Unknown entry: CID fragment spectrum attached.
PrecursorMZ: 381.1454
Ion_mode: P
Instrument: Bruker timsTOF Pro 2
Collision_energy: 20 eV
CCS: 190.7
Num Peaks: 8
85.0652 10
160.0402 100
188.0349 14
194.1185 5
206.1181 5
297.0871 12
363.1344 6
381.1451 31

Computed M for [M+H]+: 381.1454 - 1.0073 = 380.1381
A 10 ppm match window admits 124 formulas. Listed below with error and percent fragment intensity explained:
C14H26ClN4O4P +0.3 ppm, 100%
C14H20N8O3S +0.6 ppm, 100%
C22H16N6O -1.1 ppm, 100%
C12H22FN6O5P +2.1 ppm, 100%
C21H20N2O5 +2.4 ppm, 100%
Coverage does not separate C21H20N2O5 from C22H16N6O; the formula is C21H20N2O5 (+2.4 ppm, RDBE 13).
Formulas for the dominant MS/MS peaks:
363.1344 C21H19N2O4+, loss of water (H2O)
297.0871 C16H13N2O4+, loss of C5H8O
188.0349 C10H6NO3+, loss of C11H15NO2
160.0402 C9H6NO2+, loss of C12H15NO3
85.0652 C5H9O+, loss of C16H12N2O4
Our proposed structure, c1c(NC(=O)CN2C(=O)c3ccccc3C2=O)cccc1OCC1CCCO1, matches the formula C21H20N2O5.
